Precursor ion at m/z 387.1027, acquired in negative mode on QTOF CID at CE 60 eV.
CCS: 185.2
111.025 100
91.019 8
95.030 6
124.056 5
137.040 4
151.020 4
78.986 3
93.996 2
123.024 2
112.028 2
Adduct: [M-H]-
Formula: C16H21FN2O6S
Precursor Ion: C16H20FN2O6S-
Fragments: 137.040 C8H6FO-; 124.056 C7H7FN-; 111.025 C6H4FO-; 95.030 C6H4F-; 91.019 C6H3O-
Name: 2-[2-(4-fluorophenoxy)-N-(1-methanesulfonylpiperidin-4-yl)acetamido]acetic acid
Smiles: CS(=O)(=O)N1CCC(N(CC(=O)O)C(=O)COc2ccc(F)cc2)CC1
